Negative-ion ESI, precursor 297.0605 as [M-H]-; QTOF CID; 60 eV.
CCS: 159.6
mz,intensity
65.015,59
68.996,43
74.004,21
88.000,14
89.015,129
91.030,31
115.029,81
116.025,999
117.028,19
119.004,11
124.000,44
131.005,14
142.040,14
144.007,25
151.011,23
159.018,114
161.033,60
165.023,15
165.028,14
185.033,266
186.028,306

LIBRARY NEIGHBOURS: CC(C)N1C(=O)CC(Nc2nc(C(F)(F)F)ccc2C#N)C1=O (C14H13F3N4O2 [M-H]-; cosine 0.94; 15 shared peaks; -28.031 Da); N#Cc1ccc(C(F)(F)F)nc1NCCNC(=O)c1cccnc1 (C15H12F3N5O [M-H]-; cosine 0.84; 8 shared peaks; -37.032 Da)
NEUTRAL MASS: 298.0678
CANDIDATE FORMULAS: C12H9F3N4O2 (+0.1 ppm), C8H16FN4O3PS (+4.4 ppm), C7H15F4N2O4P (-9.3 ppm); 56 CHNOPSFCl formulas within 10 ppm
FORMULA: C12H9F3N4O2
RDBE: 9
GROUPS: imide; nitrile; pyridine; trifluoromethyl
SMILES: CN1C(=O)CC(Nc2nc(C(F)(F)F)ccc2C#N)C1=O
